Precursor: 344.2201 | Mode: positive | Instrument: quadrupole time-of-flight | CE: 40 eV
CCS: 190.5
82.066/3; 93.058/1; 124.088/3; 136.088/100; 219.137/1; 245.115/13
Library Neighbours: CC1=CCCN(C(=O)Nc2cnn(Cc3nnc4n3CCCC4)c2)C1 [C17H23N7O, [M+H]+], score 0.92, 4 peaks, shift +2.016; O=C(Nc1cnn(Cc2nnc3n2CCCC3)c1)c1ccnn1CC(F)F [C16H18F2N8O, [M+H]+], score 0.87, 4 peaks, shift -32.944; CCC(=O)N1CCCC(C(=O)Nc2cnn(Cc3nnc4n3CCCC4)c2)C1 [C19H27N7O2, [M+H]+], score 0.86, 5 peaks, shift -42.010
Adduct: [M+H]+
Formula: C17H25N7O
Fragments: 245.115 C11H13N6O+; 136.088 C7H10N3+; 124.088 C6H10N3+
Smiles: C1CCn2c(nnc2Cn2cc(NC(=O)NC3CC3CCC)cn2)C1
